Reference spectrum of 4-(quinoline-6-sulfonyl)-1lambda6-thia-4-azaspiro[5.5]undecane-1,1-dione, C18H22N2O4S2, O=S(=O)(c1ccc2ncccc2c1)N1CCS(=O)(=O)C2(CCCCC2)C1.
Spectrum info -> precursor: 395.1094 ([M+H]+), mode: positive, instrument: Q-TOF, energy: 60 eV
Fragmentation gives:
| m/z | rel. int. | ion |
|---|---|---|
| 102.0469 | 6 |  |
| 117.0579 | 4 |  |
| 118.0654 | 4 |  |
| 128.0498 | 5 | C9H6N+ |
| 129.0579 | 100 | C9H7N+ |
| 142.0659 | 2 |  |
| 143.0735 | 16 |  |
| 146.0604 | 20 |  |
CCS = 197.4
